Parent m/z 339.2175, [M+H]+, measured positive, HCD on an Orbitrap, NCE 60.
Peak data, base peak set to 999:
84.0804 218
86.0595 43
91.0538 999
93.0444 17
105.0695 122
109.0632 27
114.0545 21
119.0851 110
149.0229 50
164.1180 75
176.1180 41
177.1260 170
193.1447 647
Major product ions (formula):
193.1447 C10H17N4+, 177.1260 C10H15N3+, 164.1180 C9H14N3+, 119.0851 C9H11+, 105.0695 C8H9+, 91.0538 C7H7+, 86.0595 C4H8NO+, 84.0804 C5H10N+
Which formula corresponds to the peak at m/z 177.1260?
C10H15N3+
Write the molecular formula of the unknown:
C20H26N4O
Calc. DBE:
10
Contained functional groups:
amide, benzene ring, piperidine, pyrimidine
Any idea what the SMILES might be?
O=C(NCc1nccc(N2CCCCC2)n1)C(CC)c1ccccc1
